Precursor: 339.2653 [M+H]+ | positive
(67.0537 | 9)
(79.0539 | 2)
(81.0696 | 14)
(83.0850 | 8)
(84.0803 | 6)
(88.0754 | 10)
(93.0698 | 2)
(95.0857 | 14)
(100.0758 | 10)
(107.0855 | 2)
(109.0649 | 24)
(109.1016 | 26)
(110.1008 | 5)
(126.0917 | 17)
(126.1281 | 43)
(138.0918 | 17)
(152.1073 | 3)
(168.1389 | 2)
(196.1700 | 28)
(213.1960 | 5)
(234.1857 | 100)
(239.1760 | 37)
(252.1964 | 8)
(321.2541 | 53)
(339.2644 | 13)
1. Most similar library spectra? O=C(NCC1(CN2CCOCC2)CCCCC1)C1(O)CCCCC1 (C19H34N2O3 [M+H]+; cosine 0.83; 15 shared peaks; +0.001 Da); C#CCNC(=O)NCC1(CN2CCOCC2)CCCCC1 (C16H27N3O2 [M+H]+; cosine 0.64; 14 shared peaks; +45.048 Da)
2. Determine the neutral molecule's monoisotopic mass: 338.2569
3. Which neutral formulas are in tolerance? C16H35FN2O4 (-0.2 ppm), C19H34N2O3 (+3.2 ppm), C14H35ClN6O (+5.7 ppm), C14H32F2N6O (-7.5 ppm), C24H34O (-8.7 ppm); 13 CHNOPSFCl formulas within 10 ppm
4. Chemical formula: C19H34N2O3
5. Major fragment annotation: 321.2541 C19H33N2O2+; 234.1857 C15H24NO+; 126.1281 C8H16N+
6. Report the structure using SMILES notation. O=C(CC1(O)CCCC1)NCC1(CN2CCOCC2)CCCCC1
7. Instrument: Bruker timsTOF Pro 2
8. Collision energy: 40 eV
9. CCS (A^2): 183.2
